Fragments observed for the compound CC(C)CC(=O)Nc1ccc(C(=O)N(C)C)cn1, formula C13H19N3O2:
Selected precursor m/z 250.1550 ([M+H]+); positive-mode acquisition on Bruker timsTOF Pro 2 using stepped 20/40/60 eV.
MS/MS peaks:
strong (>30%): 123.0558 166.0983 250.1559
medium (5-30%): 72.0448 78.0342 106.0295 149.0715 232.1451
